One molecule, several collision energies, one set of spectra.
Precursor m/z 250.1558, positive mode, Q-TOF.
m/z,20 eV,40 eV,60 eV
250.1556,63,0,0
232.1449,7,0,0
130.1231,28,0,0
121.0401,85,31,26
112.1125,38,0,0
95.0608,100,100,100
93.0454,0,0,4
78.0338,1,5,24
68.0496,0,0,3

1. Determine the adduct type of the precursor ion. [M+H]+
2. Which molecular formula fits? C13H19N3O2
3. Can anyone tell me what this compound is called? 3-[(1-hydroxycyclohexyl)methyl]-1-(pyridin-4-yl)urea
4. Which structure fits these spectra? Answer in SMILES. O=C(NCC1(O)CCCCC1)Nc1ccncc1
